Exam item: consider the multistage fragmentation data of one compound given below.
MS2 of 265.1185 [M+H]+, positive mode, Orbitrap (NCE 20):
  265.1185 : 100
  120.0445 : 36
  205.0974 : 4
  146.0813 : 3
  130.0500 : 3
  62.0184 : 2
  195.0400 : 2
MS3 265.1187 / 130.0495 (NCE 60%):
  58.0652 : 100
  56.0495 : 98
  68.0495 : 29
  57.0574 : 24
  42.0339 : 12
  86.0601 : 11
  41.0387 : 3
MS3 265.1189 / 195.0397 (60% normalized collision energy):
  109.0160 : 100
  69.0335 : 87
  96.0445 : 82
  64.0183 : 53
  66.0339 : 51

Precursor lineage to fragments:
C13H17N2O4+, minus C8H9NO gives C5H8NO3+
What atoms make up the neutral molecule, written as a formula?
C13H16N2O4
Structure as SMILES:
O=C(O)CC1COCCN1C(=O)Cc1ccncc1
